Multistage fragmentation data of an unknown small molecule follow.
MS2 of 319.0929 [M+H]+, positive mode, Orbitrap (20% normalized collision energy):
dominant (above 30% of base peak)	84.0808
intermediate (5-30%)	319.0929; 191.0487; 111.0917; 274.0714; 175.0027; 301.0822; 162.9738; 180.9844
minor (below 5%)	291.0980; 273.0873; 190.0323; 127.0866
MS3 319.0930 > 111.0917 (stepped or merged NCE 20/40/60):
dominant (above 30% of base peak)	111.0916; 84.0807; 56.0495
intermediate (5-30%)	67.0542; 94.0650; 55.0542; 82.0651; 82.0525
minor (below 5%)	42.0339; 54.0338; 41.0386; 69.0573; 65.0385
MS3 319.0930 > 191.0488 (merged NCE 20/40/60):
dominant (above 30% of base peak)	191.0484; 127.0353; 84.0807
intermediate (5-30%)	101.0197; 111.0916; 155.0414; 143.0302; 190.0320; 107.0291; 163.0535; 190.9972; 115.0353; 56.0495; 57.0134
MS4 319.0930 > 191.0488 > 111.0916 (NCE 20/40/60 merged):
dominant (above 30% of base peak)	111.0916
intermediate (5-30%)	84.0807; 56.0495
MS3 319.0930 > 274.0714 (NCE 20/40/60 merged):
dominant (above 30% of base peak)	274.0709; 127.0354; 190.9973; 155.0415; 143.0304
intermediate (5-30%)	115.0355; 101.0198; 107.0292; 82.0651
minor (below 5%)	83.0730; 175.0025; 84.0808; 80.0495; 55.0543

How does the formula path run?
C13H17F2N2O3S+ -(C7H6F2O3S)-> C6H11N2+
C13H17F2N2O3S+ -(C7H6F2)-> C6H11N2O3S+ -(O3S)-> C6H11N2+
C13H17F2N2O3S+ -(CH3NO)-> C12H14F2NO2S+
Question: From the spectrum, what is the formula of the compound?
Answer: C13H16F2N2O3S
Question: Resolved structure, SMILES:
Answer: c1(F)cc(C)c(F)cc1S(=O)(=O)NC1CCCCNC1=O
